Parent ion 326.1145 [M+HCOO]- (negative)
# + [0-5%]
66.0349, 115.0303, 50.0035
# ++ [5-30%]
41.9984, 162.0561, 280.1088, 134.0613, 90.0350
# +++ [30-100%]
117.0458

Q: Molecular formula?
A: C16H15N3O2
Q: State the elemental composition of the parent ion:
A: C17H16N3O4-
Q: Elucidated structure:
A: N#Cc1ccc(NC(=O)NCC(O)c2ccccc2)cc1
Q: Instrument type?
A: Orbitrap ID-X, MSn scans merged into one pseudo-MS2
Q: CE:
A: stepped or merged NCE 15/20/40/60
